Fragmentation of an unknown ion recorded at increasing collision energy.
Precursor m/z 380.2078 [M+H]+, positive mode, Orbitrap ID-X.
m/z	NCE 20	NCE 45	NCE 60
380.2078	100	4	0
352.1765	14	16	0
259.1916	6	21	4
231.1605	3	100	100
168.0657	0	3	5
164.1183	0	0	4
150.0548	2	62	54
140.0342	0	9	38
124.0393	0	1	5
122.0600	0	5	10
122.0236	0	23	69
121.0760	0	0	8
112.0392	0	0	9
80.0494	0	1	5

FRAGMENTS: 122.0600 C7H8NO+, 122.0236 C6H4NO2+
FORMULA: C21H25N5O2
SMILES: c1ccnc(OCC)c1C(=O)N1CC2CN(c3ccc(C4CC4)nn3)CC2C1
